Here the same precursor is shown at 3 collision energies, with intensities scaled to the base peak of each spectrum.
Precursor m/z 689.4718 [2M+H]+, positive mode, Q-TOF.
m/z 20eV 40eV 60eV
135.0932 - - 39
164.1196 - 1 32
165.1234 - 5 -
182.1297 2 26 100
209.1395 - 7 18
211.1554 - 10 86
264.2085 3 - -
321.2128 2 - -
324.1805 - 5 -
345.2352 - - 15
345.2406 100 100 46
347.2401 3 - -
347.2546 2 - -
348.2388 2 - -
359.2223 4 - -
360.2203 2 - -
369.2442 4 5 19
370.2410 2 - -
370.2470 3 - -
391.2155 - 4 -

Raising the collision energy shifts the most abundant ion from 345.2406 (C18H29N6O+) to 182.1297 (C9H16N3O+).
Q: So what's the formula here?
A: C18H28N6O
Q: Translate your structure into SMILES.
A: Cc1ncc(C(C)NCC2OCCN(C)C2c2cncn2C)c(C)n1
